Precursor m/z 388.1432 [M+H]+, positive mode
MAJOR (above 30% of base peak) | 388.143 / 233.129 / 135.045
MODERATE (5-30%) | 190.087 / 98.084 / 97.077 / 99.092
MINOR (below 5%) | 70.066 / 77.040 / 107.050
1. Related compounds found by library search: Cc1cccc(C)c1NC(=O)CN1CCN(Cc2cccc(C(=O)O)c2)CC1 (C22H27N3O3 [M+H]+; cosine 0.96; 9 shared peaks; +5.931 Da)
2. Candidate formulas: C11H15F6N9 (+1.2 ppm), C20H22ClN3O3 (+2.5 ppm), C13H24F2N3O6P (-3.0 ppm), C15H24F3NO5S (+8.3 ppm), C12H21ClF3N7O2 (-9.8 ppm); 110 CHNOPSFCl formulas within 10 ppm
3. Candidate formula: C20H22ClN3O3
4. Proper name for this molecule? 3-[(4-{[(2-chlorophenyl)carbamoyl]methyl}piperazin-1-yl)methyl]benzoic acid
5. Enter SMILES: O=C(CN1CCN(Cc2cccc(C(=O)O)c2)CC1)Nc1ccccc1Cl
6. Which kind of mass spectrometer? Bruker timsTOF Pro 2
7. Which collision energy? stepped 20/40/60 eV
8. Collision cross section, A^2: 189.7
